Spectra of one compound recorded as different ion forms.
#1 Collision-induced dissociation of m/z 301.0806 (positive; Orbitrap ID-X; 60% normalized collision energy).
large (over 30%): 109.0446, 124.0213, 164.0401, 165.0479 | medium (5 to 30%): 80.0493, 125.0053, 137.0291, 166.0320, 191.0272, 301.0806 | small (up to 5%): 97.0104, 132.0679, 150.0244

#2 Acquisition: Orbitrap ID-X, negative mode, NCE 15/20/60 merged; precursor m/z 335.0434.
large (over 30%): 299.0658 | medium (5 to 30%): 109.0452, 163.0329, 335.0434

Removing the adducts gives 300.0733 from 301.0806 as [M+H]+; 300.0740 from 335.0434 as [M+Cl]-.
1. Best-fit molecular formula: C16H13FN2OS
2. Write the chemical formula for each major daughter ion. from the [M+Cl]- precursor, 299.0658 C16H12FN2OS-
3. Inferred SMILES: c1c(NC(=O)Cc2ccc(F)cc2)ccc2nc(C)sc12
